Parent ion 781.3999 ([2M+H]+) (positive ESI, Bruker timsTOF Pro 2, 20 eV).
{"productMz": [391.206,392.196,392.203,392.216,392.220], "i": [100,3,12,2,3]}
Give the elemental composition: C19H24F2N6O.
